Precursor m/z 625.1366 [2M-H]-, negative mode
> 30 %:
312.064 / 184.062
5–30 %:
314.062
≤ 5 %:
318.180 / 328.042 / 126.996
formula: C14H16ClNO5
fragments: 312.064 C14H15ClNO5-, 184.062 C8H10NO4-
smiles: O=C(O)C1COCCN1C(=O)CCOc1ccc(Cl)cc1
instrument: Bruker timsTOF Pro 2
collision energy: 20 eV
ccs: 236.7
